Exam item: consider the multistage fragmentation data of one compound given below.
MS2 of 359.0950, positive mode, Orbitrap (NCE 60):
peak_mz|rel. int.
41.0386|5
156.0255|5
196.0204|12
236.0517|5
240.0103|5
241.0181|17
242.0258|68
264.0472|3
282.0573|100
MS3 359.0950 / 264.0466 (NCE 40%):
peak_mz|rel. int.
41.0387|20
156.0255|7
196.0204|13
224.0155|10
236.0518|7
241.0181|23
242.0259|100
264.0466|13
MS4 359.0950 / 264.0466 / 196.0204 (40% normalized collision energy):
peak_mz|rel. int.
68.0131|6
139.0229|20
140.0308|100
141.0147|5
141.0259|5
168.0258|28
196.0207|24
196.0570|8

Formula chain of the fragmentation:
C17H13F2N4O3+, minus C4H5N3 gives C13H8F2NO3+, minus C4H4O gives C9H4F2NO2+
Question: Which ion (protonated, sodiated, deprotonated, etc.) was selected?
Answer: [M+H]+
Question: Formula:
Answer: C17H12F2N4O3
Question: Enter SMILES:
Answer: CC1COc2c(F)c(F)cc3c(=O)c(C(=O)Nc4ncccn4)cn1c23
